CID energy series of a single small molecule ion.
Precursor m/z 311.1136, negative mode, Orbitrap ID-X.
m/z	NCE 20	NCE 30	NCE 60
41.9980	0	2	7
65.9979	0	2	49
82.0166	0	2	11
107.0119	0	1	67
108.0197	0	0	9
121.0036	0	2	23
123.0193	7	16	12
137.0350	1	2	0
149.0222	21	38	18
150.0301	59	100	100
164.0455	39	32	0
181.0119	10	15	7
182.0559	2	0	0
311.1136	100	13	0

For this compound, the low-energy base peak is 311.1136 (C16H15N4O3-) and the high-energy base peak is 150.0301 (C6H4N3O2-).
Adduct	[M-H]-
Formula	C16H16N4O3
Name	N-(4-ETHYLPHENYL)-2-{3-METHYL-4-OXO-4H,5H-[1,2]OXAZOLO[5,4-D]PYRIMIDIN-5-YL}ACETAMIDE
Smiles	CCc1ccc(NC(=O)Cn2cnc3onc(C)c3c2=O)cc1
